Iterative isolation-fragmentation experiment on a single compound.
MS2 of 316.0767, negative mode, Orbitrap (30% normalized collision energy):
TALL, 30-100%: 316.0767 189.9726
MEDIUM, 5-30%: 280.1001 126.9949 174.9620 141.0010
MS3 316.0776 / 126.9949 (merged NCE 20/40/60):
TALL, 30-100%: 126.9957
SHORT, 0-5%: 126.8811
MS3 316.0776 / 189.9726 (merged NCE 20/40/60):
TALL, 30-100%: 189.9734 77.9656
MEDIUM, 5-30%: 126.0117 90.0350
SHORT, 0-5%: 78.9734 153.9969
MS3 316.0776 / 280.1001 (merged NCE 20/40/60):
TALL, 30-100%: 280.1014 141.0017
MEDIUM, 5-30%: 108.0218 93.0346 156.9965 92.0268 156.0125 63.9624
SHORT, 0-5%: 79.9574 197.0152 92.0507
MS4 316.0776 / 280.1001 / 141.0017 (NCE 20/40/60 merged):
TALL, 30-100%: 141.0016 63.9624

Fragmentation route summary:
C14H19ClNO3S-, minus C8H14O gives C6H5ClNO2S-
C14H19ClNO3S-, minus ClH gives C14H18NO3S-, minus C8H13NO gives C6H5O2S-
1. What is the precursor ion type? [M-H]-
2. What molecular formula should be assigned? C14H20ClNO3S
3. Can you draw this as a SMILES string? c1(S(=O)(=O)NCC(O)C2CCCCC2)ccccc1Cl
